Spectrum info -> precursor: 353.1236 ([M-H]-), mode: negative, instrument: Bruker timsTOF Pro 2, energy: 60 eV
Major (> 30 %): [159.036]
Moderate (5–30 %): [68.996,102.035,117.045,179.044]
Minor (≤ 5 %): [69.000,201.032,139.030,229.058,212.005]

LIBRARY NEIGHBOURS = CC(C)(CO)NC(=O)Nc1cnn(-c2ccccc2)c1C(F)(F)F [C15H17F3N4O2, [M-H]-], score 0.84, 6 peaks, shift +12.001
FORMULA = C16H17F3N4O2
PRECURSOR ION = C16H16F3N4O2-
GROUPS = urea; benzene ring; pyrazole; trifluoromethyl
SMILES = O=C(NCC1CCCO1)Nc1cnn(-c2ccccc2)c1C(F)(F)F
